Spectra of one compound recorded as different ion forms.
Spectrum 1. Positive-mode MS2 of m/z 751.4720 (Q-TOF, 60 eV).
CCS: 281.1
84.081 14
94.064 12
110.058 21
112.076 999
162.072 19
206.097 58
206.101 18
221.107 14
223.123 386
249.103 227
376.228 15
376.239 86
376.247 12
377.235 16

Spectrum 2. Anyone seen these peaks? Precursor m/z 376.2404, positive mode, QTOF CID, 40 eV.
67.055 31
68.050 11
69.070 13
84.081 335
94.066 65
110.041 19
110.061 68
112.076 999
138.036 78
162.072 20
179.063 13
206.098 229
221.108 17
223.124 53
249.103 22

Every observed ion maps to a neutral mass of 375.2324 from 751.4720 as [2M+H]+, 375.2331 from 376.2404 as [M+H]+.
Which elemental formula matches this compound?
C21H30FN3O2
MS2 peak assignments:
from the [M+H]+ precursor, 223.124 C12H16FN2O+; 206.098 C12H13FNO+; 138.036 C7H5FNO+; 112.076 C6H10NO+; 84.081 C5H10N+
Suggested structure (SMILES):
CC1CCC(CNC(=O)N2CCC(C(=O)Nc3cccc(F)c3)CC2)CC1
Give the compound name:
N4-(3-fluorophenyl)-N1-[(4-methylcyclohexyl)methyl]piperidine-1,4-dicarboxamide
